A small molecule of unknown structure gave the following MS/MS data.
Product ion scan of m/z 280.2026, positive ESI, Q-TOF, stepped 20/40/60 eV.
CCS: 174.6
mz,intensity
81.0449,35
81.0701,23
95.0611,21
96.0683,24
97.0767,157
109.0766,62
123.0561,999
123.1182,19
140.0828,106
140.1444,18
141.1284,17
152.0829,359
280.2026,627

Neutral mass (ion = [M+H]+): 280.2026 - 1.0073 = 279.1953 Da.
For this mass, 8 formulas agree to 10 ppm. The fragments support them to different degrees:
C8H25N9S -0.1 ppm, 12%
C15H25N3O2 +2.3 ppm, 100%
C13H30NO3P -3.6 ppm, 88%
C14H30ClNO2 -4.2 ppm, 74%
C10H26ClN7 +5.4 ppm, 76%
A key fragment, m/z 97.0767, matches C5H9N2+ derived from C15H25N3O2 and has no counterpart in C13H30NO3P.
Assigned: C15H25N3O2; ppm error +2.3; rings + double bonds 5.
How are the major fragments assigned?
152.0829 C7H10N3O+, loss of C8H16O
140.0828 C6H10N3O+, loss of C9H16O
123.0561 C6H7N2O+, loss of C9H19NO
97.0767 C5H9N2+, loss of C10H17NO2
81.0449 C4H5N2+, loss of C11H21NO2
Annotated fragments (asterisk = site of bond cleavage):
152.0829 *CNC(=O)c1cc(C)nn1C
140.0828 *NC(=O)c1cc(C)nn1C
123.0561 *C(=O)c1cc(C)nn1C
97.0767 *c1cc(C)nn1C
It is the C15H25N3O2 compound drawn as Cc1cc(C(=O)NCC2CCOC2C(C)(C)C)n(C)n1.
